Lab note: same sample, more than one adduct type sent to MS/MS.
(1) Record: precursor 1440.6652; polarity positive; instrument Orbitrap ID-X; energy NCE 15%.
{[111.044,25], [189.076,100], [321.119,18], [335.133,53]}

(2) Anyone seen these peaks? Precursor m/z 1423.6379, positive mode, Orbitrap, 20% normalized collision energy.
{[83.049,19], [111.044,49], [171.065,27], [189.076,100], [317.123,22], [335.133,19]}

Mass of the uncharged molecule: 1422.6314 from 1440.6652 as [M+NH4]+; 1422.6306 from 1423.6379 as [M+H]+.
formula: C66H102O33
fragments: from the [M+NH4]+ precursor, 189.076 C8H13O5+
smiles: O1C(CO)C(O)C(O)C1OC1C(OC(C)=O)C(C)OC(OC(=O)C23CCC(C)(C)CC2C2=CCC4C5(C)CCC(OC6OC(C(=O)O)C(O)C(O)C6OC6OC(CO)C(O)C(O)C6O)C(C)(C=O)C5CCC4(C)C2(C)CC3O)C1OC1OC(C)C(OC2OCC(O)C(O)C2O)C(O)C1O
